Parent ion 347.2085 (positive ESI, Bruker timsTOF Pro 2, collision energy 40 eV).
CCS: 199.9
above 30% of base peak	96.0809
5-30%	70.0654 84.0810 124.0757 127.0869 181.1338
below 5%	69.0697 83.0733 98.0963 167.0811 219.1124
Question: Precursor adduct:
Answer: [M+H]+
Question: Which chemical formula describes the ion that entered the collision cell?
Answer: C18H27N4O3+
Question: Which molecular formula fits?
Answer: C18H26N4O3
Question: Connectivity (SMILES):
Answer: C=CCNC(=O)CN1CCC(Oc2ccc(C(=O)N(C)C)cn2)CC1
